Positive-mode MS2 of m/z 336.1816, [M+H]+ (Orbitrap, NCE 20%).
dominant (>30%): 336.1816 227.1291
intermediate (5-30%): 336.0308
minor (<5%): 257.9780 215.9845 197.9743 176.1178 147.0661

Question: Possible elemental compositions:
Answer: C15H26FNO6 (-0.3 ppm), C19H29NS2 (+0.5 ppm), C19H21N5O (-0.9 ppm), C14H21F4N5 (+3.0 ppm), C16H27F2NO2S (+3.8 ppm); 12 CHNOPSFCl formulas within 5 ppm
Question: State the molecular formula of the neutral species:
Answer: C19H21N5O
Question: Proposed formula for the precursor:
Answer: C19H22N5O+
Question: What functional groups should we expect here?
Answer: benzene ring; piperazine; pyrimidine
Question: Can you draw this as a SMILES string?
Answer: c1ccc2oc(N3CCN(c4ncnc5c4CCCC5)CC3)nc2c1
